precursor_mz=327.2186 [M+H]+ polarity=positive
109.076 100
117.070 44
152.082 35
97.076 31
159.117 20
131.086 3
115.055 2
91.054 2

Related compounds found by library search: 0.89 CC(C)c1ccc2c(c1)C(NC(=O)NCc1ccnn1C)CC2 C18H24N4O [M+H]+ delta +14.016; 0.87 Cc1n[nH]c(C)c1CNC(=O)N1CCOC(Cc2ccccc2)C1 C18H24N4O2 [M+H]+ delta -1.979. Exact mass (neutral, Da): 326.2107. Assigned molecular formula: C19H26N4O. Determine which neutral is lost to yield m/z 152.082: C12H17N. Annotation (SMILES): Cc1c(CNC(=O)NC2CCC(C)(C)c3ccccc32)cnn1C. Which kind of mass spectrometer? Bruker timsTOF Pro 2. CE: 40 eV. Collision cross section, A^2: 189.1.
